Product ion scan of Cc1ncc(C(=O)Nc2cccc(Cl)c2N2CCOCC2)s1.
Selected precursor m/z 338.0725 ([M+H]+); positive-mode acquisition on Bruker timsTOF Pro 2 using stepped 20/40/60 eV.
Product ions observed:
dominant (above 30% of base peak)	100.0220, 126.0017, 338.0728, 153.0219, 98.0063
intermediate (5-30%)	239.0584, 195.0325
CCS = 178.7
